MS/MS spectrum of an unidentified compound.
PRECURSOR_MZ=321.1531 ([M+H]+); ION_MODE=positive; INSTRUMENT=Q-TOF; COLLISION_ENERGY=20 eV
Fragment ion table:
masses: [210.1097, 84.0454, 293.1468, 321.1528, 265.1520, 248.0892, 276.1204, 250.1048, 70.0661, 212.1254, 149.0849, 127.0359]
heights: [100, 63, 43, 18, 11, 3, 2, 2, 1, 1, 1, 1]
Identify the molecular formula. C16H18F2N4O. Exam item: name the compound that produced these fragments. 4-[(3,4-difluorophenyl)methyl]-1-(1-methyl-1H-1,2,3-triazole-4-carbonyl)piperidine. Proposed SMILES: Cn1cc(C(=O)N2CCC(Cc3ccc(F)c(F)c3)CC2)nn1.
